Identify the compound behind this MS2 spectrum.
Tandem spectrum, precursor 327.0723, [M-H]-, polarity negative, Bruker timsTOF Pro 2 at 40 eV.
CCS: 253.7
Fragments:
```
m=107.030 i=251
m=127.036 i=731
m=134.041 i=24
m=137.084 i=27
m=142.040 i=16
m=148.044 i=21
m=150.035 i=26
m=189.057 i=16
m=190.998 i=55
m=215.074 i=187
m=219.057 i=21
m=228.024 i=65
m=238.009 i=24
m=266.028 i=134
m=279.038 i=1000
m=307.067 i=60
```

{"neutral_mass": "328.0806", "precursor_ion": "C13H13F2N4O2S-", "fragments": "307.067 C13H12FN4O2S-; 279.038 C11H8FN4O2S-; 266.028 C10H7FN4O2S-; 127.036 C7H5F2-; 107.030 C7H4F-", "formula": "C13H14F2N4O2S", "groups": "aniline nitrogen; sulfonamide; benzene ring; aryl fluoride", "smiles": "Cc1cc(S(=O)(=O)Nc2nc3n(n2)CCCC3)c(F)cc1F"}
